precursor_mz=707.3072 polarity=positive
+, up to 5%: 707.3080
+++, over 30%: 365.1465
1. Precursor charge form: [2M+Na]+
2. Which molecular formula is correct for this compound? C19H22N2O4
3. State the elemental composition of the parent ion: C38H44N4NaO8+
4. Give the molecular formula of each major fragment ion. 365.1465 C19H22N2NaO4+
5. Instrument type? Bruker timsTOF Pro 2
6. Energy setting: 20 eV
7. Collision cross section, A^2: 262.1
